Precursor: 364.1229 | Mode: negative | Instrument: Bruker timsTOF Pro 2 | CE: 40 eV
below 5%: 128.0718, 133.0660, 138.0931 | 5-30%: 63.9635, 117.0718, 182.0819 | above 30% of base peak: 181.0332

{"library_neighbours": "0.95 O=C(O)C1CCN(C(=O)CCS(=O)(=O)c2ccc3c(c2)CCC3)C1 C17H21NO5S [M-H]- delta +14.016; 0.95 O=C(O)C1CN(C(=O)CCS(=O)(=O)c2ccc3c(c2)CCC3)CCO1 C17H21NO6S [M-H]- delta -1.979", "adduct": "[M-H]-", "neutral_mass": "365.1297", "formula": "C18H23NO5S", "precursor_ion": "C18H22NO5S-", "smiles": "CC1(C(=O)O)CCN(C(=O)CCS(=O)(=O)c2ccc3c(c2)CCC3)C1", "name": "1-[3-(2,3-dihydro-1H-indene-5-sulfonyl)propanoyl]-3-methylpyrrolidine-3-carboxylic acid"}
